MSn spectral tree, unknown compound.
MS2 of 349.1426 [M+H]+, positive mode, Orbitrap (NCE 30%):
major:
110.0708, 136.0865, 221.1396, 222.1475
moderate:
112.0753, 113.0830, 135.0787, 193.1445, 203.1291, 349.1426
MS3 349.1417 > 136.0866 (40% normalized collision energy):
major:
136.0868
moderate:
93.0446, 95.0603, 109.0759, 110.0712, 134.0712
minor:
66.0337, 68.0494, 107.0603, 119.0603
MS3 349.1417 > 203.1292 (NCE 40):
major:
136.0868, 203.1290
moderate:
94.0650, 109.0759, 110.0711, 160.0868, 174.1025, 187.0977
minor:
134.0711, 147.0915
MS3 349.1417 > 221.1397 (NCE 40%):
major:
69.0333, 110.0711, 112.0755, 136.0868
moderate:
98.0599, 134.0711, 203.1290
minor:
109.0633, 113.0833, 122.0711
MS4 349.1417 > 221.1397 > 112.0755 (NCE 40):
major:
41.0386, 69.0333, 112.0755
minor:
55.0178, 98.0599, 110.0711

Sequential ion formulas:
C17H22ClN4O2+ -(C10H12ClNO2)-> C7H10N3+
C17H22ClN4O2+ -(C6H7ClO2)-> C11H15N4+
C17H22ClN4O2+ -(C6H5ClO)-> C11H17N4O+ -(C5H7N3)-> C6H10NO+
1. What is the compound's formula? C17H21ClN4O2
2. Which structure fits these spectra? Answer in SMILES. Cc1ccc(NCCNC(=O)C(C)(C)Oc2ccc(Cl)cc2)nn1
